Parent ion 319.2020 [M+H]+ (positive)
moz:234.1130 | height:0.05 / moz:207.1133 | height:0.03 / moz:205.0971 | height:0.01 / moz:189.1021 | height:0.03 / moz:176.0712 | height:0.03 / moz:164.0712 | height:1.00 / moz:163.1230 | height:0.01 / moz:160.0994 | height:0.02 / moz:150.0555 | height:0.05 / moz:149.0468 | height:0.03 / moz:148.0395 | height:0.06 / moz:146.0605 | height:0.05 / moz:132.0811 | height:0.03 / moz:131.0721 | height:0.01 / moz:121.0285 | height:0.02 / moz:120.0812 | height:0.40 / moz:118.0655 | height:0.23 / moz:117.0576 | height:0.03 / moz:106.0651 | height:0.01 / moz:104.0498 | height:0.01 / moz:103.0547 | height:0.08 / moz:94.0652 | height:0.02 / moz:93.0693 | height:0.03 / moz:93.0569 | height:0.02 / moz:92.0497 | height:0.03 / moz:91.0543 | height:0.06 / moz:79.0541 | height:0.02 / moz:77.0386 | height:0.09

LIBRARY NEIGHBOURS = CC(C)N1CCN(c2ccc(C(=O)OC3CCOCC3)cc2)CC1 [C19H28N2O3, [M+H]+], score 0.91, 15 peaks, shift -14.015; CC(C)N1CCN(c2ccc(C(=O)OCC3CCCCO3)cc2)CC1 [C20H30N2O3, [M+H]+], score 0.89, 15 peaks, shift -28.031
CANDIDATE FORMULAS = C11H26N8OS (-1.0 ppm), C18H26N2O3 (+1.2 ppm), C15H27FN2O4 (-2.4 ppm), C15H30N2O3S (-9.4 ppm); 17 CHNOPSFCl formulas within 10 ppm
FORMULA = C18H26N2O3
PRECURSOR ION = C18H27N2O3+
FRAGMENTS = 164.0712 C9H10NO2+, 120.0812 C8H10N+, 118.0655 C8H8N+, 103.0547 C8H7+, 77.0386 C6H5+
SMILES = CC(C)N1CCN(c2ccc(C(=O)OC3CCOC3)cc2)CC1
INSTRUMENT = Bruker timsTOF Pro 2
COLLISION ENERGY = 60 eV
CCS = 190.6
